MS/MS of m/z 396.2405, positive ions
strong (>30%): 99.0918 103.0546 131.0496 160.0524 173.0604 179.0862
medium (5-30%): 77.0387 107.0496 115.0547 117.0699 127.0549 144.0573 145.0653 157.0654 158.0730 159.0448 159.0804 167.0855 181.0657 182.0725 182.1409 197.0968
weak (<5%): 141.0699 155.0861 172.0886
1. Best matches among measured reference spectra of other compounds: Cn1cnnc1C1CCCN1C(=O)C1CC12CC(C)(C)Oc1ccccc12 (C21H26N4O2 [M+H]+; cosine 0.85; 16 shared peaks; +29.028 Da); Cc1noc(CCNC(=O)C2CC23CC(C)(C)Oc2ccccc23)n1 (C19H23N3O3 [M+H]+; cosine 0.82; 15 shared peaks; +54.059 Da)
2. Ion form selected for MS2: [M+H]+
3. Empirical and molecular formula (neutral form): C22H29N5O2
4. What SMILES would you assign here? Cc1nc(CN2CCN(C(=O)C3CC34CC(C)(C)Oc3ccccc34)CC2)n[nH]1
5. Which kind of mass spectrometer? Bruker timsTOF Pro 2
6. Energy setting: 60 eV
7. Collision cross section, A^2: 202.1
